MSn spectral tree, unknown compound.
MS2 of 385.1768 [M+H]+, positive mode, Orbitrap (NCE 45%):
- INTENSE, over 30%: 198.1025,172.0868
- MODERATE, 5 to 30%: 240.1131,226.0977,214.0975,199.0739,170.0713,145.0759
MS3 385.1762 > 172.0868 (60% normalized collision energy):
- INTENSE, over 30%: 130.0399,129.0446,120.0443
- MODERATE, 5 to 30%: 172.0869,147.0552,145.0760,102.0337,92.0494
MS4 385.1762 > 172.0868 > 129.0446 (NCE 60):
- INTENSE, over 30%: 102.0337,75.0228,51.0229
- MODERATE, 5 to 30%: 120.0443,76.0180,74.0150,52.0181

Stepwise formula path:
C22H21N6O+ -(C12H11N3O)-> C10H10N3+ -(C2H5N)-> C8H5N2+
Formula: C22H20N6O
Smiles: O=c1cc(N2CCN(c3cnc4ccccc4n3)CC2)c(-c2ccccc2)n[nH]1
